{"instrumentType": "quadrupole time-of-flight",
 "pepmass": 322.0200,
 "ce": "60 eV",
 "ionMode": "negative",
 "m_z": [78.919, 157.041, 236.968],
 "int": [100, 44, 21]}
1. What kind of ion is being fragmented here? [M-H]-
2. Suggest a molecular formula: C13H14BrN3O2
3. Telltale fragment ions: 78.919 = bromide
4. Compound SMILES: C(C(=O)NC(C)C)c1nc2cc(Br)ccc2c(=O)[nH]1
